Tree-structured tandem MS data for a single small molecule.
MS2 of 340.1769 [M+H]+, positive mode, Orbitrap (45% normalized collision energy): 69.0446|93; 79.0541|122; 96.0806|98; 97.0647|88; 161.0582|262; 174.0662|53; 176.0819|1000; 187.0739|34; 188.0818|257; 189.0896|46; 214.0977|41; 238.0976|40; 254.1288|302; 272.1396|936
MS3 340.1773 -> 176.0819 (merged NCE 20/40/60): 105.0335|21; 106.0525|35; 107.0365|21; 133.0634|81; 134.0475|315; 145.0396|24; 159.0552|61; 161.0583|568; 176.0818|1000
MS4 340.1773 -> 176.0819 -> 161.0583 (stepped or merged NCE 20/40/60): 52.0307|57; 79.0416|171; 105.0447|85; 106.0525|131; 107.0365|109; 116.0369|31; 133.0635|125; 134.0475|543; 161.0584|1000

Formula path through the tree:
C18H22N5O2+ -(C9H12N2O)-> C9H10N3O+ -(CH3)-> C8H7N3O+
Formula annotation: C18H21N5O2
Q: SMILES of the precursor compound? N(c1ncnc2c(OC)cccc12)C1CC(Cn2ccnc2)CC1O
